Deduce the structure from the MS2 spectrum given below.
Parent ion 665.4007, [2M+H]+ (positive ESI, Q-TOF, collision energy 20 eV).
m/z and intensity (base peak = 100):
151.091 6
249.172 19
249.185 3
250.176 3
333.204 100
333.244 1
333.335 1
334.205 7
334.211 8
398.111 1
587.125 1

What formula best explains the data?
C16H24N6O2
Top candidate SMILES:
Cc1noc(C2CN(C(=O)c3c(C)n[nH]c3C(C)C)CCN2C)n1
